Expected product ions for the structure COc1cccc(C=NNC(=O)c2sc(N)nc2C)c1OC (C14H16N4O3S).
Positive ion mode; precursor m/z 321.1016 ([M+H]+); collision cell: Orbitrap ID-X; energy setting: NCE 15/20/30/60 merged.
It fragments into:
73.0103 13
87.0133 14
88.0211 8
114.0242 8 C4H6N2S+
115.0322 65 C4H7N2S+
141.0115 10 C5H5N2OS+
207.0765 13 C10H11N2O3+
321.1015 100 C14H17N4O3S+
